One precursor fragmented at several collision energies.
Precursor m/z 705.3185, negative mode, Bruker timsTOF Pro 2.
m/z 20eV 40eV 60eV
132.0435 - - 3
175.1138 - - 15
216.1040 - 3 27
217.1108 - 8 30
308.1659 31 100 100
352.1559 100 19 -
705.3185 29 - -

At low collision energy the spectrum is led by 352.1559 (C21H22NO4-); at high energy, 308.1659 (C20H22NO2-) takes over.
1. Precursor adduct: [2M-H]-
2. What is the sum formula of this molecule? C21H23NO4
3. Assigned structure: Cc1ccc(C2(C(=O)Nc3cccc(CC(=O)O)c3)CCOCC2)cc1
4. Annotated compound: 2-{3-[4-(4-methylphenyl)oxane-4-amido]phenyl}acetic acid
